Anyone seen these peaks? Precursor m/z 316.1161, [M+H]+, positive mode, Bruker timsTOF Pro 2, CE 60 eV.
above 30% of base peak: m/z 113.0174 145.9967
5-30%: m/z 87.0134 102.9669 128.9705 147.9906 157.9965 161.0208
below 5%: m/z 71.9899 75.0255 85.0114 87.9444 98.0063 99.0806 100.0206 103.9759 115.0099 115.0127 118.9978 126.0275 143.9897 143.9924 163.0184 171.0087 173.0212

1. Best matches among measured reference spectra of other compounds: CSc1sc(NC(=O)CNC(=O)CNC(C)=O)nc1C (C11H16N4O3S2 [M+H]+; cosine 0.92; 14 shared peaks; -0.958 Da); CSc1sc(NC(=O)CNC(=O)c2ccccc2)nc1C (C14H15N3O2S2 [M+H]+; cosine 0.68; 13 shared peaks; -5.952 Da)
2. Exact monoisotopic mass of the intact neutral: 315.1075
3. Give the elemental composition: C13H21N3O2S2
4. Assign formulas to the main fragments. 173.0212 C6H9N2S2+, 161.0208 C5H9N2S2+, 157.9965 C5H6N2S2+, 145.9967 C4H6N2S2+, 143.9924 C5H6NS2+, 128.9705 C4H3NS2+, 113.0174 C4H5N2S+, 98.0063 C4H4NS+
5. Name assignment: 3,3-dimethyl-N-({[4-methyl-5-(methylsulfanyl)-1,3-thiazol-2-yl]carbamoyl}methyl)butanamide
6. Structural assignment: CSc1sc(NC(=O)CNC(=O)CC(C)(C)C)nc1C
